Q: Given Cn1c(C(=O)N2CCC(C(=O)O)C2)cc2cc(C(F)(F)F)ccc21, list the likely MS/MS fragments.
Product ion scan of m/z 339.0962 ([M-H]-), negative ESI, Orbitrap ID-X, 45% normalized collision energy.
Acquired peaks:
167.0938 Th / 4
178.0475 Th / 7 <C10H6F2N->
183.0119 Th / 3
196.0380 Th / 12 <C10H5F3N->
198.0537 Th / 100 <C10H7F3N->
214.0485 Th / 3 <C10H7F3NO->
242.0437 Th / 6
